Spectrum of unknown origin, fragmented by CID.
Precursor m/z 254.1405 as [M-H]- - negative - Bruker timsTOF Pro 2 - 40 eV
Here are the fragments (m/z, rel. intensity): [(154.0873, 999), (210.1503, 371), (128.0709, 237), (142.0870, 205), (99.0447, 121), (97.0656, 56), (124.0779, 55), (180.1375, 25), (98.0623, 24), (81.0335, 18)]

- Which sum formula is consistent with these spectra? C13H21NO4
- What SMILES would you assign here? CC1CCC(C(=O)O)CN1C(=O)C1CCCOC1
